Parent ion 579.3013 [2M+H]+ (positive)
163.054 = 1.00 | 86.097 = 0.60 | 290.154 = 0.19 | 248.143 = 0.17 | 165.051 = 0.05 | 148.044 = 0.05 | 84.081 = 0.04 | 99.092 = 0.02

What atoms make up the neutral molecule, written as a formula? C12H23N3O3S
Major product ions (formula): 148.044 C5H10NO2S+; 86.097 C5H12N+; 84.081 C5H10N+
Motif-indicating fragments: 84.081 = tetrahydropyridinium (piperidine type)
Structure, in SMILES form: CC(=O)N1CCCN(S(=O)(=O)N2CCCCC2)CC1
Compound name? 1-[4-(piperidine-1-sulfonyl)-1,4-diazepan-1-yl]ethan-1-one
MS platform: Bruker timsTOF Pro 2
Energy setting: 60 eV
Collision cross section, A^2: 234.0
